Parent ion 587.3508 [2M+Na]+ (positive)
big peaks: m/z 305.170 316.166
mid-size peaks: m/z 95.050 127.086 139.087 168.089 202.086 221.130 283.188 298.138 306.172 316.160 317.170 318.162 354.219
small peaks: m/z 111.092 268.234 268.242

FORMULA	C12H22N6O2
GROUPS	alcohol; urea; piperidine
SMILES	CC1CCC(O)CN1C(=O)NCc1nnc(N(C)C)[nH]1
INSTRUMENT	Bruker timsTOF Pro 2
COLLISION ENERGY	20/40/60 eV combined
CCS	229.3
